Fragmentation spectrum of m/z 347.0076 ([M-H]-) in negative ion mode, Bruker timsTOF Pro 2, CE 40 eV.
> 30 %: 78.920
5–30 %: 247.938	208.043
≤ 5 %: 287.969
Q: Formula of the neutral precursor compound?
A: C12H17BrN2O3S
Q: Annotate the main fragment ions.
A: 287.969 C10H11BrNO2S-, 247.938 C7H7BrNO2S-, 208.043 C10H10NO2S-, 78.920 Br-
Q: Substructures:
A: amide; sulfonamide; benzene ring; aryl bromide
Q: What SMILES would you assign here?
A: Cc1ccc(S(=O)(=O)NC(C)(C)CC(N)=O)c(Br)c1
